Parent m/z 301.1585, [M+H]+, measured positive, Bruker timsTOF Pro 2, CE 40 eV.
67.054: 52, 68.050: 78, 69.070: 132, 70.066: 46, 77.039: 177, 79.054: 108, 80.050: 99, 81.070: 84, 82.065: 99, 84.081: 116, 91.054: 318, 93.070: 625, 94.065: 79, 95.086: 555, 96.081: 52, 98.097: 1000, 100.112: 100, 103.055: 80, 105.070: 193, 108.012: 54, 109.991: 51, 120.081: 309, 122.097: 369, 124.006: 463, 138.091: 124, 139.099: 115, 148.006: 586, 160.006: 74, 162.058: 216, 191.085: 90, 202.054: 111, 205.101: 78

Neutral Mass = 300.1508
Formula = C14H24N2O3S
Precursor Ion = C14H25N2O3S+
Fragments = 98.097 C6H12N+, 95.086 C7H11+, 93.070 C7H9+
Groups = sulfonamide; piperidine; pyrrolidine
Smiles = CC1CCCN(S(=O)(=O)N2CC3C4CCC(O4)C3C2)C1
Name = 4-[(3-methylpiperidin-1-yl)sulfonyl]-10-oxa-4-azatricyclo[5.2.1.0,2,6]decane
